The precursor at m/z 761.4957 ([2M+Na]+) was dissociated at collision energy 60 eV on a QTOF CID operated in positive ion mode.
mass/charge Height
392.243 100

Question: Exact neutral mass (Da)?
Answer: 369.2529
Question: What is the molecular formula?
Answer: C21H31N5O
